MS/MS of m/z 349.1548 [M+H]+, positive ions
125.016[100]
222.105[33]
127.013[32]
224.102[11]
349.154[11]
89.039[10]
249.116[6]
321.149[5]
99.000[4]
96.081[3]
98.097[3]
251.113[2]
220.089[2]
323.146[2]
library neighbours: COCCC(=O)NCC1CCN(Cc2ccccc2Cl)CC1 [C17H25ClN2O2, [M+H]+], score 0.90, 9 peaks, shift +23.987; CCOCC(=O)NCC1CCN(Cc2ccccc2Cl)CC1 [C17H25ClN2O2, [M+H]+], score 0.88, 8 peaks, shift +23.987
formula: C16H21ClN6O
fragments: 249.116 C14H18ClN2+, 222.105 C13H17ClN+, 125.016 C7H6Cl+, 96.081 C6H10N+, 89.039 C7H5+
smiles: C1CC(CNC(=O)Cn2cnnn2)CCN1Cc1ccccc1Cl
instrument: Bruker timsTOF Pro 2
collision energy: stepped 20/40/60 eV
ccs: 173.3
